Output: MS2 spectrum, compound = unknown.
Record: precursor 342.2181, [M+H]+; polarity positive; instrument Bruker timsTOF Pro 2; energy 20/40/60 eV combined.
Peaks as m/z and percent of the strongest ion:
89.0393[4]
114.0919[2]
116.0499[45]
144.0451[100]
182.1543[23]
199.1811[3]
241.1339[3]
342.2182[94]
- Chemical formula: C20H27N3O2
- Identify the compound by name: N-{3-methyl-1-[(oxolan-2-yl)methyl]piperidin-4-yl}-1H-indole-6-carboxamide
- Annotation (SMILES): CC1CN(CC2CCCO2)CCC1NC(=O)c1ccc2cc[nH]c2c1
